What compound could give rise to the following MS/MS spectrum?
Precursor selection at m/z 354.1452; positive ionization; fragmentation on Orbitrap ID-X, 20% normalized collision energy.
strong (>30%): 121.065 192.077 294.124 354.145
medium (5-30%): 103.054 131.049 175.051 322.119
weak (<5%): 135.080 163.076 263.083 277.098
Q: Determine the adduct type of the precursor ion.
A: [M+H]+
Q: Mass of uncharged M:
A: 353.1376
Q: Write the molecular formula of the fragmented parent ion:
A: C19H20N3O4+
Q: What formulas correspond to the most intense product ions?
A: 294.124 C17H16N3O2+; 192.077 C9H10N3O2+; 121.065 C8H9O+
Q: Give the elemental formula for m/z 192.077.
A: C9H10N3O2+
Q: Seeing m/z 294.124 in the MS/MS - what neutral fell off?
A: C2H4O2
Q: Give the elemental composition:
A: C19H19N3O4
Q: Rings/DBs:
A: 12
Q: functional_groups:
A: ester, amide, methoxy, benzene ring, pyridine
Q: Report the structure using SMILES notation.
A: COC(=O)C(Cc1ccccc1)NC(=O)c1cc(C)nc2onc(C)c12
